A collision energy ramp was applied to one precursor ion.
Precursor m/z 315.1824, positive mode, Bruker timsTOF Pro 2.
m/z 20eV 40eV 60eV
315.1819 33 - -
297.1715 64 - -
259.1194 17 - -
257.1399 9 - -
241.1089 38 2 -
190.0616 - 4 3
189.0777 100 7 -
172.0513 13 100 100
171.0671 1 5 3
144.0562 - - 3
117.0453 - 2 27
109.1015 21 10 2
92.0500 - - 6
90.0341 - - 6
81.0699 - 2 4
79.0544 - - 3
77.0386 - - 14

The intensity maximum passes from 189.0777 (C9H9N4O+) at low energy to 172.0513 (C9H6N3O+) at high energy.
Adduct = [M+H]+
Formula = C17H22N4O2
Smiles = CC1(C)CC(NC(=O)c2ncn(-c3ccccc3)n2)C(C)(C)O1
